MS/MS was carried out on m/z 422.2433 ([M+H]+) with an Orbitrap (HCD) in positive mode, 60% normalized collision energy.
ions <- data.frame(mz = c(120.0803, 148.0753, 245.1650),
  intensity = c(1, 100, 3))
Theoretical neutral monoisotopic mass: 421.2365. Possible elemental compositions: C15H29F2N9O3 (-0.3 ppm), C25H31N3O3 (-1.2 ppm), C25H34ClF2N (+2.9 ppm), C22H32FN3O4 (-3.9 ppm); 32 CHNOPSFCl formulas within 5 ppm. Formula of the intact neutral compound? C25H31N3O3. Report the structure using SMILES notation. CN(C)c1ccc(C(=O)N2CCCC(COc3ccc(C(=O)NC4CC4)cc3)C2)cc1. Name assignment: N-CYCLOPROPYL-4-({1-[4-(DIMETHYLAMINO)BENZOYL]PIPERIDIN-3-YL}METHOXY)BENZAMIDE.
